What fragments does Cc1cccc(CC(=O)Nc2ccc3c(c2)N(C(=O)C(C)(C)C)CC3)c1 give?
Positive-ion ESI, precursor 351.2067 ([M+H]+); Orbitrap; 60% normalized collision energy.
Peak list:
strong (>30%): 57.070 135.091
medium (5-30%): 105.069 133.076 136.075
weak (<5%): 41.038 118.065 134.084
